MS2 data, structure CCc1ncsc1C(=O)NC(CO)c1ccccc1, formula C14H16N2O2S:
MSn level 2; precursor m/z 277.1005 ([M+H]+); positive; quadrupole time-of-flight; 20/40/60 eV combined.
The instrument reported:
Dominant: 99.014 / 114.038 / 157.043 / 277.101 | Intermediate: 85.011 / 86.007 / 87.027 / 103.055 / 140.017 | Minor: 77.039 / 112.022
CCS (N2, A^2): 168.0
